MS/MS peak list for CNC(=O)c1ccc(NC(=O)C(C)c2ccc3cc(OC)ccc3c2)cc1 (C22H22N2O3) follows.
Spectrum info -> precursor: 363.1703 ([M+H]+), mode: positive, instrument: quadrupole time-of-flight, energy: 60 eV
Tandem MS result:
strong (>30%): 120.045 [C7H6NO+] 153.070 [C12H9+] 154.078 [C12H10+] 170.073 [C12H10O+] 185.097 [C13H13O+]
medium (5-30%): 92.050 [C6H6N+] 94.066 [C6H8N+] 115.055 [C9H7+] 128.062 [C10H8+] 129.070 [C10H9+] 141.071 [C11H9+] 142.078 [C11H10+] 152.063 [C12H8+] 155.086 [C12H11+] 158.073 [C11H10O+] 169.066 [C12H9O+]
